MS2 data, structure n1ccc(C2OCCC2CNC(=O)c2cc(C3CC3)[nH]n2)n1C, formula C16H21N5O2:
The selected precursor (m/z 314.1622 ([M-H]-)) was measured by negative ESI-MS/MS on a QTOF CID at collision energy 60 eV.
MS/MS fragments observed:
Low [<5%]: 121.0763 [C7H9N2-] 132.0586 150.0644 [C7H8N3O-]
Mid [5-30%]: 64.0067 [C3N2-] 66.0350 [C4H4N-]
High [>30%]: 65.0149 [C3HN2-] 107.0613 [C6H7N2-]
Collision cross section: 181.3
